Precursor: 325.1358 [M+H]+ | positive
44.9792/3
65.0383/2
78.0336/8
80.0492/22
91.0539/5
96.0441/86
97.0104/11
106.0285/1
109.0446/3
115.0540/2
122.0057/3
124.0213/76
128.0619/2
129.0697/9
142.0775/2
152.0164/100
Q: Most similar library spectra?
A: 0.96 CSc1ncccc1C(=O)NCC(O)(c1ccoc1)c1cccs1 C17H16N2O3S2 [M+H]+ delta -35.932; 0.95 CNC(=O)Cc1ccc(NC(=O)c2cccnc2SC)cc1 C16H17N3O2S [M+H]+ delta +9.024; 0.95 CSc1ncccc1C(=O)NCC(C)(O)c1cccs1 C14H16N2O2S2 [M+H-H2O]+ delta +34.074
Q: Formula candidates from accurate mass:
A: C13H23Cl2FN4 (+0.4 ppm), C17H22FO3P (-1.7 ppm), C19H20N2OS (-3.4 ppm), C11H18F6N2O2 (+3.9 ppm); 27 CHNOPSFCl formulas within 5 ppm
Q: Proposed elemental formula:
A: C19H20N2OS
Q: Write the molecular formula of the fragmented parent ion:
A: C19H21N2OS+
Q: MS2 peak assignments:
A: 152.0164 C7H6NOS+; 129.0697 C10H9+; 124.0213 C6H6NS+; 96.0441 C5H6NO+; 80.0492 C5H6N+
Q: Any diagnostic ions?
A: 91.0539 = benzyl/tropylium
Q: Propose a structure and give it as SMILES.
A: CSc1ncccc1C(=O)N1CC2(CC(c3ccccc3)C2)C1
Q: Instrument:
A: Orbitrap ID-X
Q: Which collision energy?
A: 60% (normalized)
